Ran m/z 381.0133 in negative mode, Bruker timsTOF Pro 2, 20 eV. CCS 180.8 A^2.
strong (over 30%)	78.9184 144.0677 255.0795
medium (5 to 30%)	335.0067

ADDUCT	[M+HCOO]-
FORMULA	C11H17BrN2O3S
RDBE	4
SMILES	COCCC(CO)NC(=O)NCc1ccc(Br)s1
